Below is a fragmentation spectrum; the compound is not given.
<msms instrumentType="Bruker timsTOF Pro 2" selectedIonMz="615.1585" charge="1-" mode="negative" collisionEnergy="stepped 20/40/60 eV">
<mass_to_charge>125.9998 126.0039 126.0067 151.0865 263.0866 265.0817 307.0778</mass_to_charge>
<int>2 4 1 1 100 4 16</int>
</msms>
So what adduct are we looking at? [2M-H]-
Give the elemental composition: C14H16N2O4S
Translate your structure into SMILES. CCc1noc(CC)c1CNC(=O)c1ccc(C(=O)O)s1
